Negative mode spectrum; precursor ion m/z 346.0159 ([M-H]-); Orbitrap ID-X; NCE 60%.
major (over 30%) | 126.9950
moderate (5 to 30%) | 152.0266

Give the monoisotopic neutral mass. 347.0230
From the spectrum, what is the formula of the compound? C13H14ClNO6S
Key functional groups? carboxylic acid, amide, sulfone, benzene ring, aryl chloride
Best-matching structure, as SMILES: O=C(O)C1CS(=O)(=O)CCN1C(=O)COc1ccccc1Cl
